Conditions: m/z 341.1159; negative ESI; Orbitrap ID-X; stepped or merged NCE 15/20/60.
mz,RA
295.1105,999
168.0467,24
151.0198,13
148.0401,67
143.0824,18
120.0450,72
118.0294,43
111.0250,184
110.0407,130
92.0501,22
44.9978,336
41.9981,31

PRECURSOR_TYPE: [M+HCOO]-. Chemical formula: C14H17FN2O4. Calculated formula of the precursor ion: C15H18FN2O6-. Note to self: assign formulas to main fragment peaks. 148.0401 C8H6NO2-, 120.0450 C7H6NO-, 118.0294 C7H4NO-, 111.0250 C6H4FO-, 41.9981 CNO-. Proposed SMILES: C1CC(O)(C(N)=O)CCN1C(=O)COc1ccccc1F.
